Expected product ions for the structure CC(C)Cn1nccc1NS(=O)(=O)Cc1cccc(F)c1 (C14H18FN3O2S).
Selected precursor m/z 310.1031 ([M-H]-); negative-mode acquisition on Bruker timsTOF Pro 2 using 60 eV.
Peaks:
> 30 %: 94.0406. 5–30 %: 63.9622 / 65.0141 / 67.0296. ≤ 5 %: 108.0373 / 137.0957.
Collision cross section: 167.4
